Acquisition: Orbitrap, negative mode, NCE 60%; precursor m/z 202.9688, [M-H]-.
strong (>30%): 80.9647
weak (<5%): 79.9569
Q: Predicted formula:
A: C3H8O6S2
Q: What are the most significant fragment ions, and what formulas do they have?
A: 80.9647 HO3S-
Q: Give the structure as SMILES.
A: O=S(=O)(O)CCCS(=O)(=O)O
Q: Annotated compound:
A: Eprodisate
